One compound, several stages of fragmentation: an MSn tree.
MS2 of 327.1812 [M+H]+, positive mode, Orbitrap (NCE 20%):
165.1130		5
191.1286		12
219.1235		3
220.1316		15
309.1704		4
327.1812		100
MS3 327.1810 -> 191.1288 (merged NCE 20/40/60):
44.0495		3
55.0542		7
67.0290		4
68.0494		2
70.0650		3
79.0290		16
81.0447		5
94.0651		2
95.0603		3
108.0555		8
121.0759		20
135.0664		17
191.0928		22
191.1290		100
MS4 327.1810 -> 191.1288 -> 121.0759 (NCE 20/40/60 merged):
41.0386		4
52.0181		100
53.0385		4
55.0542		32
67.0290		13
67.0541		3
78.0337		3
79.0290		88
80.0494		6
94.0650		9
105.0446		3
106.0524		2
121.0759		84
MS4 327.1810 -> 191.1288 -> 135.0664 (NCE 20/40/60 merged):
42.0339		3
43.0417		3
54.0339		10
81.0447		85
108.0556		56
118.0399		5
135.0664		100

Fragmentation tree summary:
C18H23N4O2+ -(C8H8O2)-> C10H15N4+ -(C4H8)-> C6H7N4+
{"formula": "C18H22N4O2", "smiles": "Cc1cccc(OC(C)C(=O)Nc2cc(N3CCCC3)ncn2)c1"}
